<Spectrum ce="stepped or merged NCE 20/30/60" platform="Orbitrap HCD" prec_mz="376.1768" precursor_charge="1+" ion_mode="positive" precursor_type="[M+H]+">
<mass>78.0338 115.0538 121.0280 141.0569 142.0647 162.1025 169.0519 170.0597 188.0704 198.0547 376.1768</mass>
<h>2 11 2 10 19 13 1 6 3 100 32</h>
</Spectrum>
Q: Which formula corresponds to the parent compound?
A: C21H21N5O2
Q: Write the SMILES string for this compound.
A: Nc1nccc(C2CCCN(C(=O)c3ccc(Oc4cccnc4)cc3)C2)n1
